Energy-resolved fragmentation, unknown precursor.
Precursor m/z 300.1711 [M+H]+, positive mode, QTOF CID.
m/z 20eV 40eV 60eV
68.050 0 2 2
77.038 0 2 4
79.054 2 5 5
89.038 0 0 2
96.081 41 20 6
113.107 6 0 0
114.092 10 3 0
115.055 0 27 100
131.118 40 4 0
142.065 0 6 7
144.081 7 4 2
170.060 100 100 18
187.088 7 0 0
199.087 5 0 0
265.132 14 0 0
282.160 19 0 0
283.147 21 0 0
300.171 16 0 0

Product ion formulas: 283.147 C17H19N2O2+; 282.160 C17H20N3O+; 265.132 C17H17N2O+; 170.060 C11H8NO+; 131.118 C6H15N2O+; 114.092 C6H12NO+; 96.081 C6H10N+
Suggest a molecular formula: C17H21N3O2
Putative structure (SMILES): NC1CC(O)C(CNC(=O)c2ccc(-c3ccccc3)[nH]2)C1
Record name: rac-N-{[(1R,2R,4S)-4-amino-2-hydroxycyclopentyl]methyl}-5-phenyl-1H-pyrrole-2-carboxamide
